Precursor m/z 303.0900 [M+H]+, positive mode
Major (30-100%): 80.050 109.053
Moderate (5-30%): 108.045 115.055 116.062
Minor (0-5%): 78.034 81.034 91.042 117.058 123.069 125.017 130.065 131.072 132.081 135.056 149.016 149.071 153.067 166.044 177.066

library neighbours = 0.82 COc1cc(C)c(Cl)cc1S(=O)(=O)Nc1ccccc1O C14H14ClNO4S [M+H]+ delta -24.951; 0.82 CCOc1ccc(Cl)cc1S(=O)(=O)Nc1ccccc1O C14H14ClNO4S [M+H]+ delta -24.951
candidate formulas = C8H17Cl2FN6O (+0.8 ppm), C16H15ClN2O2 (+1.7 ppm), C14H14N4O2S (-3.4 ppm), C11H21ClFO4P (-7.5 ppm); 55 CHNOPSFCl formulas within 10 ppm
formula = C16H15ClN2O2
rdbe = 10
smiles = Cn1ccc(C(=O)NC2CC2c2cccc(Cl)c2)cc1=O
instrument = Bruker timsTOF Pro 2
collision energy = 60 eV
ccs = 163.4
